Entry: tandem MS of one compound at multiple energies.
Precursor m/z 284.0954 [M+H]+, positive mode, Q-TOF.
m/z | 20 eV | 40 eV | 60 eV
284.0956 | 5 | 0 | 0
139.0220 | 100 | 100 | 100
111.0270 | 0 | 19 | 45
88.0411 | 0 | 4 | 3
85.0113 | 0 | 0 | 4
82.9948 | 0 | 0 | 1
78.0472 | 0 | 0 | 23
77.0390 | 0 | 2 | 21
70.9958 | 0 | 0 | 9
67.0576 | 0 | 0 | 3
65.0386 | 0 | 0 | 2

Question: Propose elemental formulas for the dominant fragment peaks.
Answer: 139.0220 C7H7OS+, 111.0270 C6H7S+, 78.0472 C6H6+, 77.0390 C6H5+
Question: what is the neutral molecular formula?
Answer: C13H17NO4S
Question: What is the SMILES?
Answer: Cc1cc(C(=O)N2CCOC(CC(=O)O)C2)c(C)s1
